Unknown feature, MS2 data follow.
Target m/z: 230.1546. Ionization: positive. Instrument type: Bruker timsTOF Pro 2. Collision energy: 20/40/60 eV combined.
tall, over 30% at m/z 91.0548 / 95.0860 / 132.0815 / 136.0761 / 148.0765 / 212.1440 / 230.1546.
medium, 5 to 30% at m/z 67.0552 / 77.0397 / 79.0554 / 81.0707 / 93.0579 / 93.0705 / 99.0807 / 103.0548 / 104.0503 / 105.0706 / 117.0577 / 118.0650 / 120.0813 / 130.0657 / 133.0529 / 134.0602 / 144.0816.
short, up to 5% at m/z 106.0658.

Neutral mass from [M+H-NH3]+: 230.1546 + 16.0193 = 246.1739 Da.
5 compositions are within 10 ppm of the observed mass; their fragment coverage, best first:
C15H22N2O +2.7 ppm, 94%
C8H19FN8 +8.9 ppm, 44%
C12H23FN2O2 -2.0 ppm, 22%
The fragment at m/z 148.0765 argues against C8H19FN8, since only C15H22N2O gives a fit, namely C9H10NO+.
Looks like C15H22N2O is the answer: fragments fit, +2.7 ppm, RDBE 6.
Annotated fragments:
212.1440 C15H18N+, loss of water (H2O)
148.0765 C9H10NO+, loss of C6H10
136.0761 C8H10NO+, loss of C7H10
132.0815 C9H10N+, loss of C6H10O
91.0548 C7H7+, loss of C8H13NO
Substructure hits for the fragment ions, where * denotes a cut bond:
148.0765 *CNc1cccc(C)c1C(*)=O
136.0761 *c1cccc(C)c1C(N)=O
91.0548 *c1cccc(C)c1*
Everything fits c1(NCC2CCCCC2)cccc(C)c1C(N)=O, a C15H22N2O molecule.
Some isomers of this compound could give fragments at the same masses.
